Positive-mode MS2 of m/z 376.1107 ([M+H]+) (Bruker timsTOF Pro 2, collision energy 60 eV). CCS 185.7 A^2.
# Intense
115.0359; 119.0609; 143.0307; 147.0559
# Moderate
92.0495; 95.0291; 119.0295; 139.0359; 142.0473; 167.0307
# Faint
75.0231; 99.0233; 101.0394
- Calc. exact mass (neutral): 375.1031
- Possible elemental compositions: C18H15F2N3O4 (+1.0 ppm), C16H20F2NO5P (-3.4 ppm), C11H26N3O5PS2 (-4.6 ppm); 123 CHNOPSFCl formulas within 10 ppm
- Neutral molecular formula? C18H15F2N3O4
- Can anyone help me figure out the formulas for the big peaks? 139.0359 C8H5F2+; 119.0609 C7H7N2+; 115.0359 C6H5F2+
- Library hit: 3-(2,4-difluorophenyl)-3-[2-(2-oxo-2,3-dihydro-1H-1,3-benzodiazol-1-yl)acetamido]propanoic acid
- Annotated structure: O=C(O)CC(NC(=O)Cn1c(=O)[nH]c2ccccc21)c1ccc(F)cc1F
